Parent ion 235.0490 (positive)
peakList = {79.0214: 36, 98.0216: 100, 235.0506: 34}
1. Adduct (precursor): [M+Na]+
2. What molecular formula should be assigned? C9H9FN2O3
3. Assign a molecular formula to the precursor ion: C9H9FN2NaO3+
4. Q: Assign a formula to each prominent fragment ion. 98.0216 C2H5NNaO2+
5. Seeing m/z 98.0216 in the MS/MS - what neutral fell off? C7H4FNO
6. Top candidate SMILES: O=C(O)CNC(=O)Nc1ccccc1F
7. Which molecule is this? 2-{[(2-fluorophenyl)carbamoyl]amino}acetic acid
8. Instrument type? Orbitrap ID-X
9. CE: NCE 20%
